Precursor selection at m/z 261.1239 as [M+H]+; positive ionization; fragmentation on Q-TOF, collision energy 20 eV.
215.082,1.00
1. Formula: C14H16N2O3
2. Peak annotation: 215.082 C12H11N2O2+
3. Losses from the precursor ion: C2H6O (ethanol) to 215.082
4. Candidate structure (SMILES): c1(C)ccc(-n2cc(O)c(C(=O)OCC)n2)c(C)c1
